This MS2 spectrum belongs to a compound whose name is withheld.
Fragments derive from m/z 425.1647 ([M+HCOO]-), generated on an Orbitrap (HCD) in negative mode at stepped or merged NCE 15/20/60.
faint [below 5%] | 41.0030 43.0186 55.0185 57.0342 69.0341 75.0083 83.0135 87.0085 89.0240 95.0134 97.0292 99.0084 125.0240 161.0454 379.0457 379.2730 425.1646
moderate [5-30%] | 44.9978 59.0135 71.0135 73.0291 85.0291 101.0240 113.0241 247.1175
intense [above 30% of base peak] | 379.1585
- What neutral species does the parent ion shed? CH2O2 (formic acid from the adduct) to 379.1585
- Write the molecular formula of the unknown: C16H28O10
- Compound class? Carbohydrates and carbohydrate conjugates
- Give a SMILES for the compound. C=CC(C)(C)OC1OC(COC2OCC(O)(CO)C2O)C(O)C(O)C1O
